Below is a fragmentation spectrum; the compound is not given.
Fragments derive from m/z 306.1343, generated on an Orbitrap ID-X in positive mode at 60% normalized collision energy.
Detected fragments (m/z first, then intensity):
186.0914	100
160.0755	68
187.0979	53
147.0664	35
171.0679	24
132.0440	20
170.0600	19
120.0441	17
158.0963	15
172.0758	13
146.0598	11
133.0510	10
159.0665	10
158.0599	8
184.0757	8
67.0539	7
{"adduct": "[M+H]+", "formula": "C17H15N5O", "rdbe": "13", "smiles": "N#Cc1nccnc1N1CCCC(c2nc3ccccc3o2)C1", "name": "3-[3-(1,3-Benzoxazol-2-yl)piperidin-1-yl]pyrazine-2-carbonitrile"}
